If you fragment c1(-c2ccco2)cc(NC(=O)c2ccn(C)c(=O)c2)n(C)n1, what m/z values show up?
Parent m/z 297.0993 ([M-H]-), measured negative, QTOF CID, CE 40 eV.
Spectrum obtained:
80.0516 (87) "C5H6N-" / 108.0462 (100) "C6H6NO-" / 162.0667 (2) "C8H8N3O-" / 173.0234 (11) / 188.0458 (9) "C9H6N3O2-" / 297.0989 (17) "C15H13N4O3-"
CCS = 174.8
